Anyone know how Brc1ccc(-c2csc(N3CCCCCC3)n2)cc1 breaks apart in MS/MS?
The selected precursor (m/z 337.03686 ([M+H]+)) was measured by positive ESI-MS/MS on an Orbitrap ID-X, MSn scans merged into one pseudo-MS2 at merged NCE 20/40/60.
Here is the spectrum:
55.05401; 13 (C4H7+) | 90.04629; 5 | 91.05411; 4 | 102.04631; 18 | 104.04933; 13 | 134.01836; 17 | 176.04025; 34 (C9H8N2S+) | 188.04015; 17 (C10H8N2S+) | 215.06380; 11 (C12H11N2S+) | 254.95845; 13 (C9H8BrN2S+) | 266.95854; 33 (C10H8BrN2S+) | 337.03683; 100 (C15H18BrN2S+)
